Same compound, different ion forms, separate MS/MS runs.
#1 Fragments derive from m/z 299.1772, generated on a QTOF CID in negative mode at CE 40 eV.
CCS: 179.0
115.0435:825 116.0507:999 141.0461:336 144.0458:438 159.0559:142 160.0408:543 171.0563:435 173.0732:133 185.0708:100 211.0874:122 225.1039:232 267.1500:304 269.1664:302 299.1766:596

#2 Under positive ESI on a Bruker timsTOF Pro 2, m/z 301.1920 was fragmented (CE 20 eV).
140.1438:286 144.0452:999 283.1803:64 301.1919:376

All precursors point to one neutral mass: 300.1845 from 299.1772 as [M-H]-; 300.1847 from 301.1920 as [M+H]+.
{"formula": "C18H24N2O2", "fragments": "from the [M+H]+ precursor, 283.1803 C18H23N2O+, 144.0452 C9H6NO+, 140.1438 C9H18N+", "smiles": "CC(C)CC1(CO)CCCN1C(=O)c1ccc2cc[nH]c2c1"}
